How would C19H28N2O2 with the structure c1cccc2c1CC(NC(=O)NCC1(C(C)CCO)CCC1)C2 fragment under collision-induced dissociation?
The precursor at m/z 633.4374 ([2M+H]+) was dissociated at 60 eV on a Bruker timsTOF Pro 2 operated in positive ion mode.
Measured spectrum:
67.054 8
81.071 55
93.070 5
95.086 35
97.102 10
117.070 72
123.118 86
134.097 100
158.153 24
177.103 21
CCS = 261.5
